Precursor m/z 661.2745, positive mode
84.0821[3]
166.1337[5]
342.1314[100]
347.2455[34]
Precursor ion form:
[2M+Na]+
Molecular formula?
C17H21NO5
Which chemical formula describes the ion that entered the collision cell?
C34H42N2NaO10+
Which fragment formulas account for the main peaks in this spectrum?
342.1314 C17H21NNaO5+, 84.0821 C5H10N+
Identify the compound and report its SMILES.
C=C1CCN(C(=O)c2ccc(OCC(=O)O)c(OCC)c2)CC1
MS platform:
Bruker timsTOF Pro 2
Which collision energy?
40 eV
Collision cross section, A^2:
260.4
